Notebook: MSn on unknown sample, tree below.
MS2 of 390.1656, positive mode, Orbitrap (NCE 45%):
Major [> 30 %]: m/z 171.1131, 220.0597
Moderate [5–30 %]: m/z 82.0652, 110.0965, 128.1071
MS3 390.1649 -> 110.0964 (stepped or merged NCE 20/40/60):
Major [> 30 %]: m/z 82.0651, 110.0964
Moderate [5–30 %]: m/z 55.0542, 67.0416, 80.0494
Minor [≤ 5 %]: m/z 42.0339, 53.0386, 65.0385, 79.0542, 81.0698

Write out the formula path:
C20H25FN3O2S+ -(C13H13FN2O2S)-> C7H12N+
- Give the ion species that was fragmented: [M+H]+
- Which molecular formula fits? C20H24FN3O2S
- Annotation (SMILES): CC(C)(NC(=O)OC1CN2CCC1CC2)c1csc(-c2ccc(F)cc2)n1
- Any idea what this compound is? Ibiglustat
